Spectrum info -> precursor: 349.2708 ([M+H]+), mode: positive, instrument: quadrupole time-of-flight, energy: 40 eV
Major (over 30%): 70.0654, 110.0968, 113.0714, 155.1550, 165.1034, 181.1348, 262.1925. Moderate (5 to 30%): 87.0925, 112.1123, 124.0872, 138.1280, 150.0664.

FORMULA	C18H32N6O
NAME	3-(1-cyclopentylpyrrolidin-3-yl)-1-[2-(dimethylamino)-2-(1-methyl-1H-pyrazol-4-yl)ethyl]urea
SMILES	CN(C)C(CNC(=O)NC1CCN(C2CCCC2)C1)c1cnn(C)c1
